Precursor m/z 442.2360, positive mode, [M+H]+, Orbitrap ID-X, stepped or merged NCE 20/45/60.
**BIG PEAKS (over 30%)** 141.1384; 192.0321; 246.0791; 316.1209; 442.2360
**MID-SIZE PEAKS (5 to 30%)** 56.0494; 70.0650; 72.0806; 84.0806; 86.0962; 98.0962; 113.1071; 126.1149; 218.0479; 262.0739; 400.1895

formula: C24H32ClN5O
name: 6-chloro-4-[4-({4-[4-(propan-2-yl)piperazin-1-yl]but-2-yn-1-yl}oxy)piperidin-1-yl]quinazoline
smiles: C1CN(C(C)C)CCN1CC#CCOC1CCN(c2ncnc3ccc(Cl)cc23)CC1
